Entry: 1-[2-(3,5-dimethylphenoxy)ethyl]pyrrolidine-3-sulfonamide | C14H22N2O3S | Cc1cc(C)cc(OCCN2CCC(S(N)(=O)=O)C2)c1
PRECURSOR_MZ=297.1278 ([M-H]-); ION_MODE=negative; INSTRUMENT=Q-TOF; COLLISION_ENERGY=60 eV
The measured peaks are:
<mz>63.9620 78.9737 79.9816 106.0424 120.0579 121.0665</mz>
<intensity>3 9 9 6 10 100</intensity>
<ion>"O2S-" "HNO2S-" "H2NO2S-" "C7H6O-" "C8H8O-" "C8H9O-"</ion>
